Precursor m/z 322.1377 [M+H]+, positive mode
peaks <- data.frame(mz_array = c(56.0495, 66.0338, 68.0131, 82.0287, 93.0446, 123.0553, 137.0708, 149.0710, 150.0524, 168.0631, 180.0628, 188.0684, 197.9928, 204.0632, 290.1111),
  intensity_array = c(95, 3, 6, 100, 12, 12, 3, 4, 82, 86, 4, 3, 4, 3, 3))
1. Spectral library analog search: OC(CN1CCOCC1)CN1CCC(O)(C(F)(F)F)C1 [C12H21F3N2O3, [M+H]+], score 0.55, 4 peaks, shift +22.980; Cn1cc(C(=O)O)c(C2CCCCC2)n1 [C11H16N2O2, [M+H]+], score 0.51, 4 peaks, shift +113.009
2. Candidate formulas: C13H18F3N3O3 (+1.2 ppm), C16H20FN3OS (-2.1 ppm), C9H17F2N9S (+2.7 ppm), C8H19ClF3N7O (+3.9 ppm), C18H24ClNS (-4.3 ppm); 22 CHNOPSFCl formulas within 5 ppm
3. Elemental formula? C13H18F3N3O3
4. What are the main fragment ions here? 168.0631 C6H9F3NO+, 150.0524 C6H7F3N+, 56.0495 C3H6N+
5. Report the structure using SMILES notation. COCc1nc(OC)cc(N2CCC(O)(C(F)(F)F)CC2)n1
6. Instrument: Orbitrap ID-X
7. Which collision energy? 60% (normalized)
